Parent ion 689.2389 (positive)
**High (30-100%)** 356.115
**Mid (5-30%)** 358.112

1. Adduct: [2M+Na]+
2. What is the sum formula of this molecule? C17H20ClN3O2
3. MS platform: Bruker timsTOF Pro 2
4. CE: 40 eV
5. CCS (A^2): 266.1
